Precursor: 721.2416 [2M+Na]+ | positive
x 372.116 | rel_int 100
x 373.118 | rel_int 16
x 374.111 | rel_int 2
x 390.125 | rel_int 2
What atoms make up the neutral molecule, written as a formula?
C17H20FN3O2S
Instrument:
Bruker timsTOF Pro 2
Collision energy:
60 eV
Collision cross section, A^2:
275.8
